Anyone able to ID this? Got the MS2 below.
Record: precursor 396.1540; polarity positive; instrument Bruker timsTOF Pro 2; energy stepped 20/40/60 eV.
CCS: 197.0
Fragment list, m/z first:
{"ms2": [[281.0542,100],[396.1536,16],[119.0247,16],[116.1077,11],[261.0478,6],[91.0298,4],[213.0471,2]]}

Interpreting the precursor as [M+H]+ gives M = 396.1540 - 1.0073, i.e. 395.1467 Da.
Tolerance 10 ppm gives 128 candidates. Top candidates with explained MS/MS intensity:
C16H21F4N3O4 -0.2 ppm, 100%
C19H20F3N3O3 +2.7 ppm, 100%
C17H17N9O3 +3.3 ppm, 100%
No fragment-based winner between C19H20F3N3O3 and C17H17N9O3; C19H20F3N3O3 is assigned (+2.7 ppm, RDBE 10).
Diagnostic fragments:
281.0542 C13H8F3N2O2+, loss of C6H13NO
116.1077 C6H14NO+, loss of C13H7F3N2O2
These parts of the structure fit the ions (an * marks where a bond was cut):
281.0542 *C(=O)Nc1ccc(Oc2ccc(C(F)(F)F)cc2)nc1
116.1077 *N(C)CC1CC(O)C1
Identified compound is 3-methyl-3-{[(1s,3s)-3-hydroxycyclobutyl]methyl}-1-{6-[4-(trifluoromethyl)phenoxy]pyridin-3-yl}urea; C19H20F3N3O3; C(=O)(Nc1ccc(Oc2ccc(C(F)(F)F)cc2)nc1)N(C)CC1CC(O)C1
